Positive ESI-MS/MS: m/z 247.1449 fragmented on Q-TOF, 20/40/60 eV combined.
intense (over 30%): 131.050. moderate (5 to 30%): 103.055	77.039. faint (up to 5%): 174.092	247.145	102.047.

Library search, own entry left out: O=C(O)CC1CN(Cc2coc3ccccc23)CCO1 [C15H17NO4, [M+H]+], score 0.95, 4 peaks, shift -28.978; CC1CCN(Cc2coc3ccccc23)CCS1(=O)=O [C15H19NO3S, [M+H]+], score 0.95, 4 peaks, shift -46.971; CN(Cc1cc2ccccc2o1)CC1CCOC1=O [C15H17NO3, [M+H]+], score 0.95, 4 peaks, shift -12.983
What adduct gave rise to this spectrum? [M+H]+
Which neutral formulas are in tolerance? C11H19FN2O3 (-1.4 ppm), C14H18N2O2 (+3.2 ppm), C13H23ClO2 (-4.2 ppm), C7H15FN8O (+9.5 ppm); 8 CHNOPSFCl formulas within 10 ppm
What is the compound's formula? C14H18N2O2
Which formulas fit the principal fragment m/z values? 174.092 C11H12NO+; 131.050 C9H7O+; 103.055 C8H7+; 77.039 C6H5+
Are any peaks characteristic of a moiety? 77.039 = phenyl
RDBE: 7
What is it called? 3-{[(1-benzofuran-3-yl)methyl]amino}-N-methylbutanamide
Give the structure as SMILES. CNC(=O)CC(C)NCc1coc2ccccc12
